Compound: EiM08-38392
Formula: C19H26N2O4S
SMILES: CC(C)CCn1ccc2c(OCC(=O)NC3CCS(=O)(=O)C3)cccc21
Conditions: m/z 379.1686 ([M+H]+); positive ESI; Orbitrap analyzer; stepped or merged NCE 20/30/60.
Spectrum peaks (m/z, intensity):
Tall, >30%: 132.0805 [C9H10N+], 146.0598 [C9H8NO+], 216.1382 [C14H18NO+], 379.1689 [C19H27N2O4S+]
Medium, 5-30%: 118.0649 [C8H8N+], 147.0676 [C9H9NO+], 160.0755 [C10H10NO+], 202.1223 [C13H16NO+], 203.1301 [C13H17NO+], 204.1379 [C13H18NO+], 244.1331 [C15H18NO2+], 323.1065 [C15H19N2O4S+]
